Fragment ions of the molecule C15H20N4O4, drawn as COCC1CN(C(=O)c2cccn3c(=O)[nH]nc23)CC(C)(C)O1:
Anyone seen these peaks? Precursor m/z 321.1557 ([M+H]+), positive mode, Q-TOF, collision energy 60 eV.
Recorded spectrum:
78.035|100
79.030|5
84.082|7
91.030|34
92.037|6
105.045|5
106.030|26
106.041|31
107.025|12
117.059|7
118.040|5
134.036|50
145.078|5
148.051|4
162.031|75
180.039|6
CCS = 175.3
